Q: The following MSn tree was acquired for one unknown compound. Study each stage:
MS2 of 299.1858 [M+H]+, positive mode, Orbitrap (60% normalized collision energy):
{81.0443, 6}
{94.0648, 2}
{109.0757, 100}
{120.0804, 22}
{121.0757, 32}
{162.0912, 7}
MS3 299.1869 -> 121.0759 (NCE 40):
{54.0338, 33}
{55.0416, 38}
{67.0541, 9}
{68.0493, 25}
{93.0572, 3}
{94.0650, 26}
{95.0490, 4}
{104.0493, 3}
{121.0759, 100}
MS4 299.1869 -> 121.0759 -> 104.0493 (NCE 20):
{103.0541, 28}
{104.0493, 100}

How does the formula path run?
C17H23N4O+ -(C10H14N2O)-> C7H9N2+ -(H3N)-> C7H6N+
Which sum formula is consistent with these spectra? C17H22N4O. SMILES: CC(=O)Nc1cccc(C(C)NCc2cnc3n2CCC3)c1.
